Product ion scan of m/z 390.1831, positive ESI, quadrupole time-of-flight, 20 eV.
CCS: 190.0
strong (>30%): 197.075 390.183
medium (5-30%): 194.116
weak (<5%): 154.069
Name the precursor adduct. [M+H]+. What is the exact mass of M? 389.1749. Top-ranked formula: C18H26F3N3OS. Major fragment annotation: 197.075 C9H13N2OS+, 194.116 C9H15F3N+. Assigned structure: CCc1nc(CCNC(=O)N2CCC(C(F)(F)F)C3(CCC3)C2)sc1C.
